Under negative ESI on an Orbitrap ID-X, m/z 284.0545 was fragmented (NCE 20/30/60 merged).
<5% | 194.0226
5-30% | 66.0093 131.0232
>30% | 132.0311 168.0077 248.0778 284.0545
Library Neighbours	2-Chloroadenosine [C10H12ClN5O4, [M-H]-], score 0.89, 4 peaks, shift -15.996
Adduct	[M-H]-
Candidate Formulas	C6H10F3N7OS (-0.7 ppm), C10H15Cl2F2N3 (+2.3 ppm), C10H12ClN5O3 (-3.8 ppm); 20 CHNOPSFCl formulas within 5 ppm
Formula	C10H12ClN5O3
Precursor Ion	C10H11ClN5O3-
Class	Purine 2-deoxyribonucleosides
Name	Cladribine
Smiles	Nc1nc(Cl)nc2c1ncn2C1CC(O)C(CO)O1
